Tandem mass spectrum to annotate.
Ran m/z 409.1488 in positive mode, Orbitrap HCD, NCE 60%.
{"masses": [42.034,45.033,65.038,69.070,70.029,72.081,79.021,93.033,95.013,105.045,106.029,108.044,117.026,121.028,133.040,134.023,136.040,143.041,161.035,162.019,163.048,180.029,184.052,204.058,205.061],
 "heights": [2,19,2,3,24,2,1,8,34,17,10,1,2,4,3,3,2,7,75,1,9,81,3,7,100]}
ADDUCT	[M+H]+
NEUTRAL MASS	408.1409
PRECURSOR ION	C19H20F3N4O3+
FRAGMENTS	205.061 C10H9N2O3+, 163.048 C6H6F3N2+, 161.035 C8H5N2O2+, 106.029 C6H4NO+, 70.029 C3H4NO+
FORMULA	C19H19F3N4O3
RDBE	11
GROUPS	amide, furan, pyrazole, trifluoromethyl
SMILES	O=C(c1cc(-c2ccco2)on1)N(CCn1ccc(C(F)(F)F)n1)C1CCCC1
